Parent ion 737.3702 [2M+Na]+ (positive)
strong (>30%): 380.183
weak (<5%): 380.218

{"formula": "C17H23N7O2", "instrument": "Bruker timsTOF Pro 2", "collision_energy": "20 eV", "ccs": "280.8"}
